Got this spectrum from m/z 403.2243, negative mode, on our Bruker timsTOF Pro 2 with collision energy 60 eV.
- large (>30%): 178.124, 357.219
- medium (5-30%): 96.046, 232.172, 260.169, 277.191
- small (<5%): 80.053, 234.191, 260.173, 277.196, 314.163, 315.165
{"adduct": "[M+HCOO]-", "formula": "C21H30N2O3", "smiles": "CC(C)C(NC(=O)C12CC3CC(CC(C3)C1)C2)C(=O)NCc1ccoc1"}
